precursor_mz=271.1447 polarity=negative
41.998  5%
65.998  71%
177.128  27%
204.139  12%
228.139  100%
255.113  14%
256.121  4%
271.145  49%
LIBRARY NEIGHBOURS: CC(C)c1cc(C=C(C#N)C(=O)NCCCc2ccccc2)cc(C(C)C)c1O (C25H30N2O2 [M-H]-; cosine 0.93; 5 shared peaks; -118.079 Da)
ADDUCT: [M-H]-
NEUTRAL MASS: 272.1525
FORMULA: C16H20N2O2
SMILES: CC(C)c1cc(C=C(C#N)C(N)=O)cc(C(C)C)c1O
INSTRUMENT: Orbitrap ID-X
COLLISION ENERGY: 45% (normalized)
